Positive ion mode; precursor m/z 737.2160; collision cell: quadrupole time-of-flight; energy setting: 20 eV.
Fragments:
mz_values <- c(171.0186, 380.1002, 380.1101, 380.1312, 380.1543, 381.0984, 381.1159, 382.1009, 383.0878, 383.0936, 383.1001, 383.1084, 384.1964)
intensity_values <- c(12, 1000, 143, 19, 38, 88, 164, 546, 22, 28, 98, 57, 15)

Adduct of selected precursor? [2M+Na]+. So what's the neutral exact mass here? 357.1132. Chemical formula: C20H20ClNO3. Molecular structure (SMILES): Cc1cc(Cl)c(C(=O)N2CC(C(=O)O)C(c3ccccc3)C2)cc1C.
